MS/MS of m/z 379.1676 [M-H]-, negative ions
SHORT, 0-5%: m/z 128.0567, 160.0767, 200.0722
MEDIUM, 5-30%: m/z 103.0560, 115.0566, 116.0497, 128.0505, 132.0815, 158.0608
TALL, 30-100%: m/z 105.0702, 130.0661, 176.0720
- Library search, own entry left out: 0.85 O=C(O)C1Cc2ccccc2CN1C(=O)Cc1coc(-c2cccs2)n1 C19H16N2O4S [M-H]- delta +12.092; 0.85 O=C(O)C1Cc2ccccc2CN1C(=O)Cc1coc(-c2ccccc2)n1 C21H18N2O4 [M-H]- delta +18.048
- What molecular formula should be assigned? C22H24N2O4
- Precursor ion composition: C22H23N2O4-
- Which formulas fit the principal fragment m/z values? 176.0720 C10H10NO2-; 158.0608 C10H8NO-; 132.0815 C9H10N-; 130.0661 C9H8N-; 128.0505 C9H6N-; 116.0497 C8H6N-; 105.0702 C8H9-; 103.0560 C8H7-
- Which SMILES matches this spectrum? CC(=O)NC(CC(=O)N1Cc2ccccc2CC1C(=O)O)c1ccc(C)cc1
- Instrument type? Bruker timsTOF Pro 2
- Energy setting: 60 eV
- CCS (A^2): 197.4
